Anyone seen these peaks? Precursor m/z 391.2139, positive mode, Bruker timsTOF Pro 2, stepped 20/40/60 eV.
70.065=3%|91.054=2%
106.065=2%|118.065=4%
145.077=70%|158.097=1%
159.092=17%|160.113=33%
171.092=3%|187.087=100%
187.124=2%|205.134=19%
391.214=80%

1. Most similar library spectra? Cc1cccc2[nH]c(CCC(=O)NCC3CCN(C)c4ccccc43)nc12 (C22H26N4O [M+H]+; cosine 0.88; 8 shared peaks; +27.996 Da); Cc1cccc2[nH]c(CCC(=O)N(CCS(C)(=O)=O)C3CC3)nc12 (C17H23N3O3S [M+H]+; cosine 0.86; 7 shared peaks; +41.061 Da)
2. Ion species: [M+H]+
3. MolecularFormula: C23H26N4O2
4. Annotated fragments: 205.134 C12H17N2O+, 187.087 C11H11N2O+, 160.113 C11H14N+, 159.092 C10H11N2+, 145.077 C9H9N2+
5. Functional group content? amide; lactam; benzene ring; imidazole
6. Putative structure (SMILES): C1CCN(c2ccc(C)cc2)C(=O)C1NC(=O)CCc1nc2c(C)cccc2[nH]1
